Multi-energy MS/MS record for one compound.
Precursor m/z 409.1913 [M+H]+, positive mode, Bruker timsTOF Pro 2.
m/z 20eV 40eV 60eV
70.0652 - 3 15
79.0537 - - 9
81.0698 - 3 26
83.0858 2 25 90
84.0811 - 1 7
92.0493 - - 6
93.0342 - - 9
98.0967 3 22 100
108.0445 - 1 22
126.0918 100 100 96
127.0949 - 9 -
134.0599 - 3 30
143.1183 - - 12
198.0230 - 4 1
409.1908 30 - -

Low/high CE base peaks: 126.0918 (C7H12NO+) / 98.0967 (C6H12N+).
Which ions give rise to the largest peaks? 143.1183 C7H15N2O+, 134.0599 C8H8NO+, 126.0918 C7H12NO+, 108.0445 C6H6NO+, 98.0967 C6H12N+, 83.0858 C6H11+, 81.0698 C6H9+, 70.0652 C4H8N+. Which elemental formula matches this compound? C19H28N4O4S. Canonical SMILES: CC(=O)Nc1ccc(S(=O)(=O)N2CCN(C(=O)N3CCCCCC3)CC2)cc1. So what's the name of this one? N-(4-{[4-(azepane-1-carbonyl)piperazin-1-yl]sulfonyl}phenyl)acetamide.
